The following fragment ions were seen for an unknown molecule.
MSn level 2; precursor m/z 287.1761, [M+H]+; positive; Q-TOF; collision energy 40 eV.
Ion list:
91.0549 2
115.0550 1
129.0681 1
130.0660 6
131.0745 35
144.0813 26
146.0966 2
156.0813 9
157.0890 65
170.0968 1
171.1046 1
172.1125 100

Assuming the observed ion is [M+H]+, M is 287.1761 - 1.0073 = 286.1688 Da.
Exam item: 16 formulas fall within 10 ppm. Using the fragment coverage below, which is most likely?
C14H23FN2O3 -1.6 ppm, 15%
C8H24FN6O2P +2.0 ppm, 72%
C17H22N2O2 +2.4 ppm, 85%
C7H20F2N8O2 +3.8 ppm, 69%
C10H19FN8O +7.8 ppm, 86%
Rather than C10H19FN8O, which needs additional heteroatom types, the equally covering C17H22N2O2 is selected (+2.4 ppm, RDBE 8).
Subformula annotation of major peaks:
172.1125 C12H14N+, loss of C5H9NO2
157.0890 C11H11N+, loss of C6H12NO2
156.0813 C11H10N+, loss of C6H13NO2
144.0813 C10H10N+, loss of C7H13NO2
131.0745 C9H9N+, loss of C8H14NO2
130.0660 C9H8N+, loss of C8H15NO2; indolylmethyl (quinolinium)
Parts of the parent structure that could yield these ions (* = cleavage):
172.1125 *C(C)Cc1cn(C)c2ccccc12
144.0813 *Cc1cn(C)c2ccccc12
131.0745 *c1cn(C)c2ccccc12
130.0660 *c1cn(C)c2ccccc12
Output: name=N-[1-(1-methyl-1H-indol-3-yl)propan-2-yl]oxolane-3-carboxamide; formula=C17H22N2O2; smiles=c12ccccc1c(CC(C)NC(=O)C1CCOC1)cn2C
